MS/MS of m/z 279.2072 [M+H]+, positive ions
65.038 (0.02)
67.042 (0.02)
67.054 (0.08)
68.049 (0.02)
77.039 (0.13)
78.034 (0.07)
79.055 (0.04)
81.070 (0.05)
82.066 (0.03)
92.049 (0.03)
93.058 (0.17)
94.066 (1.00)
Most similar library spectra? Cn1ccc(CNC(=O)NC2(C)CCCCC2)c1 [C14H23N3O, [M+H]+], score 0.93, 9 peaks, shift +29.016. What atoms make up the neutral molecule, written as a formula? C16H26N2O2. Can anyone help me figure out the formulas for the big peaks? 94.066 C6H8N+, 93.058 C6H7N+, 78.034 C5H4N+, 77.039 C6H5+, 67.054 C5H7+. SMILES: O=C(NCCc1ccc[nH]1)C(O)C1CCCCCCC1. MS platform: Bruker timsTOF Pro 2. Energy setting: 60 eV. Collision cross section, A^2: 169.9.
